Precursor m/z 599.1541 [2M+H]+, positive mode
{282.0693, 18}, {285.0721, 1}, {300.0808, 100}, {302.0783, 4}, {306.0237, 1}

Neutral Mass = 299.0724
Formula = C14H15ClFNO3
Fragments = 282.0693 C14H14ClFNO2+
Smiles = CC(C(=O)O)C1CCCN1C(=O)c1ccc(Cl)c(F)c1
Name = 2-[1-(4-chloro-3-fluorobenzoyl)pyrrolidin-2-yl]propanoic acid
Instrument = Bruker timsTOF Pro 2
Collision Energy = 20 eV
Ccs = 222.7
